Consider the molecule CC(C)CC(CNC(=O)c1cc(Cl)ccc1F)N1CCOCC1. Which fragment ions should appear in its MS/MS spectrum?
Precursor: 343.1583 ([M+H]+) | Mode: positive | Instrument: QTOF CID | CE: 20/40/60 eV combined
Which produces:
**+++, 30-100%** 156.9857 [C7H3ClFO+] / 256.0904 [C13H16ClFNO+] / 343.1592 [C17H25ClFN2O2+]
**++, 5-30%** 128.9904 [C6H3ClF+] / 174.0124 [C7H6ClFNO+] / 186.0122 [C8H6ClFNO+]
**+, 0-5%** 72.0810 [C4H10N+] / 83.0858 [C6H11+] / 88.0760 [C4H10NO+] / 100.0758 [C5H10NO+]
